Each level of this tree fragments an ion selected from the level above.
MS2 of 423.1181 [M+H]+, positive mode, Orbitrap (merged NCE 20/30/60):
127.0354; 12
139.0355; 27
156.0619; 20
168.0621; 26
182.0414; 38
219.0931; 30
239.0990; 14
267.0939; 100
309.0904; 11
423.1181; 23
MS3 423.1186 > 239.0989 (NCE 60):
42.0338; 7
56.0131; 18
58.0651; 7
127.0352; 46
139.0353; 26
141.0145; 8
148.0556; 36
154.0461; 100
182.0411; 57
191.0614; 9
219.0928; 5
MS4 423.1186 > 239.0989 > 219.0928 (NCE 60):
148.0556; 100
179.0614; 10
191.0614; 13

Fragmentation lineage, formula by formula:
C20H21F2N2O4S+ -(C8H8O3S)-> C12H13F2N2O+ -(FH)-> C12H12FN2O+
FORMULA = C20H20F2N2O4S
SMILES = Cc1ccc(S(=O)(=O)CCCN2C(=O)NC(C)(c3ccc(F)cc3F)C2=O)cc1
